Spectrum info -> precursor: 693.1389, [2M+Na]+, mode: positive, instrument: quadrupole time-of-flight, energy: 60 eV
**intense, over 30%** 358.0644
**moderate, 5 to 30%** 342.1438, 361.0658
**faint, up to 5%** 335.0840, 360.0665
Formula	C17H18ClNO2S
